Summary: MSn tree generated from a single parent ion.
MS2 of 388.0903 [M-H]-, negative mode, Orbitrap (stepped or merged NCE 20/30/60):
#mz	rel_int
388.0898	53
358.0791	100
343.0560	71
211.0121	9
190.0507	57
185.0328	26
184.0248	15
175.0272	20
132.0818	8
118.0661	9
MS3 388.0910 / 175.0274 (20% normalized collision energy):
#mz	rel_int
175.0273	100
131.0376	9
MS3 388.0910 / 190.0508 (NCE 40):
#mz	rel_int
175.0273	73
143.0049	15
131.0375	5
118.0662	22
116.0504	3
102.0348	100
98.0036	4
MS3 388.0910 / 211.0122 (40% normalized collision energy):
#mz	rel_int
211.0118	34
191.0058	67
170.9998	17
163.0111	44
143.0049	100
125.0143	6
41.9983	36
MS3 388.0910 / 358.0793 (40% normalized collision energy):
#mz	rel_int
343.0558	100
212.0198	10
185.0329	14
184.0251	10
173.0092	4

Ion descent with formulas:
C19H13F3N3O3-, minus C9H5F3N2 gives C10H8NO3-
C19H13F3N3O3-, minus C10H11NO2 gives C9H2F3N2O-
C19H13F3N3O3-, minus CH2O gives C18H11F3N3O2-
{"formula": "C19H14F3N3O3", "smiles": "N1(c2ccc(C#N)c(C(F)(F)F)c2)C(=O)N(C)C(CO)(c2ccccc2)C1=O"}
